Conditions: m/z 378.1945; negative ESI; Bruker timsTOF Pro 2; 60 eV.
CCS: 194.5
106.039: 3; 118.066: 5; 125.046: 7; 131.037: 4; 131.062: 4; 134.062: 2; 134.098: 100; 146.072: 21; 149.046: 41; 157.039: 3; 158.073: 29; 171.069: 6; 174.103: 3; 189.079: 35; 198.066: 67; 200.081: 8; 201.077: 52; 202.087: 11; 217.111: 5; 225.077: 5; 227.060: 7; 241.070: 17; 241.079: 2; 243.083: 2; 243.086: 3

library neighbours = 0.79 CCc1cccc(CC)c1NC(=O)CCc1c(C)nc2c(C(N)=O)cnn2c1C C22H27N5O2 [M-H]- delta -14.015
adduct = [M-H]-
neutral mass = 379.2008
candidate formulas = C18H26FN5O3 (-0.5 ppm), C21H25N5O2 (+2.5 ppm), C13H26F5N5O2 (+2.9 ppm); 42 CHNOPSFCl formulas within 10 ppm
formula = C21H25N5O2
smiles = CCc1cccc(C)c1NC(=O)CCc1c(C)nc2c(C(N)=O)cnn2c1C
name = 6-{2-[(2-ethyl-6-methylphenyl)carbamoyl]ethyl}-5,7-dimethylpyrazolo[1,5-a]pyrimidine-3-carboxamide
